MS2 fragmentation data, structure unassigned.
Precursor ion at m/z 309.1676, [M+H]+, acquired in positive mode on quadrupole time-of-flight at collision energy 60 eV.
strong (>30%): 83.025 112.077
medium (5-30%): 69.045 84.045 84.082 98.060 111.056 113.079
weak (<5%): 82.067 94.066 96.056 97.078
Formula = C13H20N6O3
Smiles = Cc1noc(C2CN(Cc3nc(N(C)C)no3)CC(C)O2)n1
